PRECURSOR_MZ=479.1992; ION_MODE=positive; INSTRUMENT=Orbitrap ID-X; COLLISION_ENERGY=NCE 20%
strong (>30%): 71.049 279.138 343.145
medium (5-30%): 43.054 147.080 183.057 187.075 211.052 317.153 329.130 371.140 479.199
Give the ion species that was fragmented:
[M+H]+
What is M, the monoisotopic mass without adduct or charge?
478.1922
Assigned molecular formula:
C26H32ClFO5
Chemical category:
Pregnane steroids
Which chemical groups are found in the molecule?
ester, ketone, steroid-type tetracycle
Report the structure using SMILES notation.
CCCC(=O)OC1(C(=O)CCl)C(C)CC2C3CCC4=CC(=O)C=CC4(C)C3(F)C(=O)CC21C
Proposed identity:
clobetasone butyrate
